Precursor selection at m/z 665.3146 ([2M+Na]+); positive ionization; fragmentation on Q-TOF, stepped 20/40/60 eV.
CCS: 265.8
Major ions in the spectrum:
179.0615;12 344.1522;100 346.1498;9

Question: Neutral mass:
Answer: 321.1623
Question: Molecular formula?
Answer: C15H23N5OS
Question: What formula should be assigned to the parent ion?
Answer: C30H46N10NaO2S2+
Question: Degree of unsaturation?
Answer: 7
Question: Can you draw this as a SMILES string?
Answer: CCn1nc(C)c(NC(=O)NCCc2nc(C)c(C)s2)c1C
